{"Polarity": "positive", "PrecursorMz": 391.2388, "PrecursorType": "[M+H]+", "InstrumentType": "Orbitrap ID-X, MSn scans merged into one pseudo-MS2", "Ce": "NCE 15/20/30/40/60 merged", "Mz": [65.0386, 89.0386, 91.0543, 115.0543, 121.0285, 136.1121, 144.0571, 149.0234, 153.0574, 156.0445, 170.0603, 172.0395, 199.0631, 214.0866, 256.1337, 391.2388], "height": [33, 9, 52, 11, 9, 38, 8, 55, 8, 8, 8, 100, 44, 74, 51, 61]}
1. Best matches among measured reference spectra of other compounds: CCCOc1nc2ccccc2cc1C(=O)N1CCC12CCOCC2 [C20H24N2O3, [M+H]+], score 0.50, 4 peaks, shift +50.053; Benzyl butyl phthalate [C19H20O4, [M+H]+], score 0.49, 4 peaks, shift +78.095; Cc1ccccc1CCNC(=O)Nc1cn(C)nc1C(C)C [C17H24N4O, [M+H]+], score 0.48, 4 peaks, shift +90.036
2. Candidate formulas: C22H31FN2O3 (-0.9 ppm), C16H32FN6O2P (+1.8 ppm), C25H30N2O2 (+2.0 ppm); 23 CHNOPSFCl formulas within 5 ppm
3. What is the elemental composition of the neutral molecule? C25H30N2O2
4. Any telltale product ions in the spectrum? 91.0543 = benzyl/tropylium
5. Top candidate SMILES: CC(C)c1cc(C=C(C#N)C(=O)NCCCc2ccccc2)cc(C(C)C)c1O
